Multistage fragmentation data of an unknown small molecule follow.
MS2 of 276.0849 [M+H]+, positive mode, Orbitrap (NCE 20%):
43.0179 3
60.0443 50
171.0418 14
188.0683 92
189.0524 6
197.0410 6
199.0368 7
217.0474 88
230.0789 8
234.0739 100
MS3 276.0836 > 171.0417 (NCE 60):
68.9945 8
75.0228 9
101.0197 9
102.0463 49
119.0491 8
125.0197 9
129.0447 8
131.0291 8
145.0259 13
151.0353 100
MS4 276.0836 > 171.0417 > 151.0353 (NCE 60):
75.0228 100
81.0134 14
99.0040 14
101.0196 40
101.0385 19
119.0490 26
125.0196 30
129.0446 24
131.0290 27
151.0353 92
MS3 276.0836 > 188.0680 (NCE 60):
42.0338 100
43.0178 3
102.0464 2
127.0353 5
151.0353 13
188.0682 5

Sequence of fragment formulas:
C12H13F3NO3+ -(C3H7NO3)-> C9H6F3+ -(FH)-> C9H5F2+
C12H13F3NO3+ -(C3H4O3)-> C9H9F3N+
1. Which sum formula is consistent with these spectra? C12H12F3NO3
2. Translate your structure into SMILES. CC(=O)NC(C)(C(=O)O)c1cccc(C(F)(F)F)c1
